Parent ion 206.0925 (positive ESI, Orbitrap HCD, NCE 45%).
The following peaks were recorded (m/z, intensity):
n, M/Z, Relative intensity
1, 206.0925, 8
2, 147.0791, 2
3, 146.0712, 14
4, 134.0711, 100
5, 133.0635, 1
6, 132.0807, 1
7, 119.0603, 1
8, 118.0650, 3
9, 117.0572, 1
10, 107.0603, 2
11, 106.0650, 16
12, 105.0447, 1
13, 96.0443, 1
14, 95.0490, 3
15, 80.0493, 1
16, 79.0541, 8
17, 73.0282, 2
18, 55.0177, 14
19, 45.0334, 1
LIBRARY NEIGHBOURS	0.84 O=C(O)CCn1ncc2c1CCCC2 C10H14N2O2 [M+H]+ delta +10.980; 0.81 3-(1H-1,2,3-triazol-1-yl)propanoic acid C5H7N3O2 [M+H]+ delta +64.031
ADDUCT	[M+H]+
FORMULA	C10H11N3O2
FRAGMENTS	146.0712 C8H8N3+; 134.0711 C7H8N3+; 55.0177 C3H3O+
NEUTRAL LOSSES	C2H4O2 (acetic acid) to 146.0712
SMILES	Cc1cnc2nn(CCC(=O)O)cc2c1
NAME	3-(5-methyl-2H-pyrazolo[3,4-b]pyridin-2-yl)propanoic acid
